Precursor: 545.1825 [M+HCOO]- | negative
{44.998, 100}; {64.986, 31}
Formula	C25H31F3O5S
Class	Steroid esters
Name	Fluticasone propionate
Smiles	CCC(=O)OC1(C(=O)SCF)C(C)CC2C3CC(F)C4=CC(=O)C=CC4(C)C3(F)C(O)CC21C
Instrument	Orbitrap ID-X
Collision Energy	NCE 60
